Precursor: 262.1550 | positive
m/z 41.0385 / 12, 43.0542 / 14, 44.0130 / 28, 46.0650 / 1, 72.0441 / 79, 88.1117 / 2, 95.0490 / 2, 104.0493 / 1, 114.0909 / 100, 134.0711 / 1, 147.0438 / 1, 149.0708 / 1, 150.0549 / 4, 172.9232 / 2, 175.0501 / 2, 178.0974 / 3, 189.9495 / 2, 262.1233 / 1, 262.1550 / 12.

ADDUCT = [M+H]+
FORMULA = C14H19N3O2
FRAGMENTS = 114.0909 C6H12NO+; 72.0441 C3H6NO+; 44.0130 CH2NO+; 43.0542 C3H7+; 41.0385 C3H5+
GROUPS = urea, benzene ring
SMILES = CCN(C(=O)NCc1noc2ccccc12)C(C)C
INSTRUMENT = Orbitrap ID-X, MSn scans merged into one pseudo-MS2
COLLISION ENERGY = merged NCE 15/20/40/60
